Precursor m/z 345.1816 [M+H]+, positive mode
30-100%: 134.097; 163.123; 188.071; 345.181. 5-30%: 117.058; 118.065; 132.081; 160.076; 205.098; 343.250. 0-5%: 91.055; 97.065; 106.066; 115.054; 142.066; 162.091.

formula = C19H24N2O4
fragments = 205.098 C11H13N2O2+, 188.071 C11H10NO2+, 163.123 C10H15N2+, 160.076 C10H10NO+, 134.097 C9H12N+, 132.081 C9H10N+, 118.065 C8H8N+, 117.058 C8H7N+
groups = amide, lactam, benzene ring
smiles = CN1C(=O)CCc2cc(C(=O)NC3CCOC34CCOCC4)ccc21
name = N-{1,8-dioxaspiro[4.5]decan-4-yl}-1-methyl-2-oxo-1,2,3,4-tetrahydroquinoline-6-carboxamide
instrument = Bruker timsTOF Pro 2
collision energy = stepped 20/40/60 eV
ccs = 187.6
